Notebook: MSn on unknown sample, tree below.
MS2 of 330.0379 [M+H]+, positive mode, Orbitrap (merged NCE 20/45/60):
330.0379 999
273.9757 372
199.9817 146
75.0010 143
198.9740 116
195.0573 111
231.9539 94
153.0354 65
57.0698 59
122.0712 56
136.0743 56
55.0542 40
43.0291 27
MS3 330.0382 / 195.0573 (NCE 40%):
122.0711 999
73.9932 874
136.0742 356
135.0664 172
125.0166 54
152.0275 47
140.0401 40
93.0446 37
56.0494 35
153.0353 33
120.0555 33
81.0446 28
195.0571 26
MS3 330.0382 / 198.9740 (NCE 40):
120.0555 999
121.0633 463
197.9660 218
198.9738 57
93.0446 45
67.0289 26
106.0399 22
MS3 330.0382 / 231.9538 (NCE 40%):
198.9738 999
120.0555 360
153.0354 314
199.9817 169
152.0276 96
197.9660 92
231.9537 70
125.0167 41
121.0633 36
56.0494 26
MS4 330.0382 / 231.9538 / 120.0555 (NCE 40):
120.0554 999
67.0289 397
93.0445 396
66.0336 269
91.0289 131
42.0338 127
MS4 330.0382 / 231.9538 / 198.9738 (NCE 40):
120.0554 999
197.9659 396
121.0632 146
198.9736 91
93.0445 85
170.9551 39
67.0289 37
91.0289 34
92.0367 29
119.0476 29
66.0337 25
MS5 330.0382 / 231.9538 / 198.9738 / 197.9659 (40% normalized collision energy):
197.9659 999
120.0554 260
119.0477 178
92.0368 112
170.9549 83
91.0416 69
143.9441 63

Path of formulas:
C11H17BrN5S+, minus C4H8Br gives C7H9N5S+
Q: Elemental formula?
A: C11H16BrN5S
Q: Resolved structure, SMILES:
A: Cc1c(Br)c(-c2nnc(NCC(C)C)s2)nn1C
